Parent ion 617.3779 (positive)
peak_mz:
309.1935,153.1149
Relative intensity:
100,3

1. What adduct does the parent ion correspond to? [2M+H]+
2. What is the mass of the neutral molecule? 308.1848
3. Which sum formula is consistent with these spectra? C15H24N4O3
4. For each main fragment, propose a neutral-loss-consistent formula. 309.1935 C15H25N4O3+, 153.1149 C7H13N4+
5. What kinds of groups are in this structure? amide, secondary amine, pyrrolidine, pyrazole
6. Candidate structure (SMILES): CC(OCC1CCCO1)C(=O)Nc1ccn(C2CCNC2)n1
7. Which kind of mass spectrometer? Bruker timsTOF Pro 2
8. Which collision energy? 40 eV
9. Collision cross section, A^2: 259.4
